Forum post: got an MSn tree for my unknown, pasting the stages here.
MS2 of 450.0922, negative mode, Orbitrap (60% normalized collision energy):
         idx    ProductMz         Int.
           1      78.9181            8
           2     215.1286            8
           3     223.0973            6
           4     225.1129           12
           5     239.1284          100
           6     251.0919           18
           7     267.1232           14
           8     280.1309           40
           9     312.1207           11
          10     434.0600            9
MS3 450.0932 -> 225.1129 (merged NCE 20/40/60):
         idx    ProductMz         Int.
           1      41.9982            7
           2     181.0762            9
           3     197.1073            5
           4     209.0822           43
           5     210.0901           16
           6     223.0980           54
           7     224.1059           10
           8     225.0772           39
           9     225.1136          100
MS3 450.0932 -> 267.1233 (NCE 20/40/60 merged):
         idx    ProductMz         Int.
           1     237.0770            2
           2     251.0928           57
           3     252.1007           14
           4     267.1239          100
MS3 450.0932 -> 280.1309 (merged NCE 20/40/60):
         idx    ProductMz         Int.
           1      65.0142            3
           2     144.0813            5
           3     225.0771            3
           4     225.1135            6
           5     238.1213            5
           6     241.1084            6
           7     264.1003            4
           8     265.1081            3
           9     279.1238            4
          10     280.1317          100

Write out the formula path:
C22H21BrN5O- -(C9H8BrNO)-> C13H13N4-
C22H21BrN5O- -(C7H6BrN)-> C15H15N4O-
C22H21BrN5O- -(C6H5BrN)-> C16H16N4O-
Adduct: [M-H]-
Formula: C22H22BrN5O
Smiles: CC(C)(C)c1ccc(-c2nc3nc(CNc4ccc(Br)cc4)cc(=O)n3[nH]2)cc1
Name: 5-{[(4-BROMOPHENYL)AMINO]METHYL}-2-(4-TERT-BUTYLPHENYL)-4H,7H-[1,2,4]TRIAZOLO[1,5-A]PYRIMIDIN-7-ONE
